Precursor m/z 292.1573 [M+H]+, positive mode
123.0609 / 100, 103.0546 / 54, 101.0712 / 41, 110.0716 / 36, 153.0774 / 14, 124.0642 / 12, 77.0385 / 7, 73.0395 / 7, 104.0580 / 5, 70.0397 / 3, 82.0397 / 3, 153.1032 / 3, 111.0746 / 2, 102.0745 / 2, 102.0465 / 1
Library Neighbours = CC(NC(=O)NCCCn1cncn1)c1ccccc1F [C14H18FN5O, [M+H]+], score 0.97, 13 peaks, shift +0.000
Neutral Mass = 291.1495
Formula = C14H18FN5O
Fragments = 123.0609 C8H8F+; 103.0546 C8H7+; 101.0712 C4H9N2O+
Diagnostic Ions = 77.0385 = phenyl
Smiles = CC(NC(=O)NCCCn1cncn1)c1ccc(F)cc1
Name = 1-[1-(4-fluorophenyl)ethyl]-3-[3-(1H-1,2,4-triazol-1-yl)propyl]urea
Instrument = Bruker timsTOF Pro 2
Collision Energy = 40 eV
Ccs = 164.7
